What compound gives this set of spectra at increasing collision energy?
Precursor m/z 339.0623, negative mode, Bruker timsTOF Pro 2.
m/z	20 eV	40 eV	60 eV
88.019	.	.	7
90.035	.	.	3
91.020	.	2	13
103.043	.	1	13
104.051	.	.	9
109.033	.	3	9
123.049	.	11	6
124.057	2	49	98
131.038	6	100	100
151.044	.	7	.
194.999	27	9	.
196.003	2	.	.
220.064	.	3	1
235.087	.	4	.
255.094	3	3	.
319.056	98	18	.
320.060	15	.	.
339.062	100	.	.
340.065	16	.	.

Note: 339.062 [C15H13F2N2O3S-] is the top peak at low CE, replaced by 131.038 [C8H5NO-] once the energy is high.
Adduct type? [M-H]-
Label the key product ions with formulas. 319.056 C15H12FN2O3S-, 131.038 C8H5NO-, 124.057 C7H7FN-, 103.043 C7H5N-
Formula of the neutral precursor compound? C15H14F2N2O3S
Propose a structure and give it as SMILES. O=S(=O)(Nc1cc(C)ccc1F)c1ccc(F)c(NC(C)=O)c1
Identify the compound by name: N-{2-fluoro-5-[(2-fluoro-5-methylphenyl)sulfamoyl]phenyl}acetamide
